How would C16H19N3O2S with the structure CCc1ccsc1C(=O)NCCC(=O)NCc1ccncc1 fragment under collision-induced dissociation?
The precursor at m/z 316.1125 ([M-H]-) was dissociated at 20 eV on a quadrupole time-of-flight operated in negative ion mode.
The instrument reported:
Ion m/z	INTENSITY	annotation
316.113	1.00	C16H18N3O2S-
204.078	0.64	C10H10N3O2-
161.072	0.48	C9H9N2O-
149.072	0.27	C8H9N2O-
154.033	0.14	C7H8NOS-
CCS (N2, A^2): 175.6
